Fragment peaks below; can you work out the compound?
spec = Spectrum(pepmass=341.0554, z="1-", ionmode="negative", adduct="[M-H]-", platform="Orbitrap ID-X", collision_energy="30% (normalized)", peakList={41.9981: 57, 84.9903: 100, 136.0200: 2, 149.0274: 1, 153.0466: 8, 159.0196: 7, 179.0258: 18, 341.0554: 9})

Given [M-H]-, one obtains M = 341.0554 + 1.0073 = 342.0627 Da.
64 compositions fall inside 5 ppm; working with C15H10F4N2O3 (-0.2 ppm; RDBE 10).
With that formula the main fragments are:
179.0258 C8H4FN2O2-, loss of C7H5F3O
159.0196 C8H3N2O2-, loss of C7H6F4O
153.0466 C7H6FN2O-, loss of C8H3F3O2
84.9903 CF3O-, loss of C14H9FN2O2
41.9981 CNO-, loss of C14H9F4NO2; cyanate
Spectrum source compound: NC(=O)c1cc(NC(=O)c2ccccc2OC(F)(F)F)ccc1F, C15H10F4N2O3.
